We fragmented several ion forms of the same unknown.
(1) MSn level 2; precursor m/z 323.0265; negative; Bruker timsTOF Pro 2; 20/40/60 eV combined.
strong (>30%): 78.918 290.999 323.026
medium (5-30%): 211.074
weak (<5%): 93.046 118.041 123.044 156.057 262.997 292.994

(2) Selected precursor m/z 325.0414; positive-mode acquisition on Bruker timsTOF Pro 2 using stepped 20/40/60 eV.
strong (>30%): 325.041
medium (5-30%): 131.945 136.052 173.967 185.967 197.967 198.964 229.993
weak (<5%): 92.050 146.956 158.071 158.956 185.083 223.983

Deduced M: 324.0338 from 323.0265 as [M-H]-; 324.0341 from 325.0414 as [M+H]+.
1. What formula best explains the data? C11H13BrN6O
2. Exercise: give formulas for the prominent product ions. from the [M-H]- precursor, 290.999 C10H8BrN6-; 211.074 C10H7N6-; 156.057 C9H6N3-; 118.041 C6H4N3-; 78.918 Br-
3. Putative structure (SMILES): c1(C2CN(c3ncncc3Br)CC2OC)c[nH]nn1
